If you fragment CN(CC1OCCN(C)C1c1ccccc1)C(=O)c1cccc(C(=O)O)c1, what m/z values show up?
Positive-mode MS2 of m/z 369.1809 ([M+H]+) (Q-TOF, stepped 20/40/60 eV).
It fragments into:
65.038|29 99.068|47(C5H9NO+) 121.029|216(C7H5O2+) 149.024|999(C8H5O3+) 190.123|286(C12H16NO+) 192.066|75(C10H10NO3+) 296.129|25(C18H18NO3+) 369.182|375(C21H25N2O4+)
